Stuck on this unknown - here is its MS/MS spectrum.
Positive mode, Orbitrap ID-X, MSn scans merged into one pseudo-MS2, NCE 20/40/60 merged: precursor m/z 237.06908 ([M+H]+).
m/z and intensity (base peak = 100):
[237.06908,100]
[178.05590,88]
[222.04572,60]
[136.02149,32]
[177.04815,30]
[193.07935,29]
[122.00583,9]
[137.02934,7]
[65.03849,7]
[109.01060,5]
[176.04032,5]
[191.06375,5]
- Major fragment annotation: 222.04572 C10H10N2O2S+; 193.07935 C10H13N2S+; 191.06375 C10H11N2S+; 178.05590 C9H10N2S+; 177.04815 C9H9N2S+; 176.04032 C9H8N2S+
- Ion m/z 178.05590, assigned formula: C9H10N2S+
- Losses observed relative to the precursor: CH3 (a methyl radical) to 222.04572; CO2 (carbon dioxide) to 193.07935; CH2O2 (formic acid (or H2O + CO)) to 191.06375
- Best-fit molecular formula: C11H12N2O2S
- Contained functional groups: carboxylic acid; thiophene; pyrimidine
- Please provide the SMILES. CCc1nc(C)c2c(C)c(C(=O)O)sc2n1
- Known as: 2-ethyl-4,5-dimethylthieno[2,3-d]pyrimidine-6-carboxylic acid
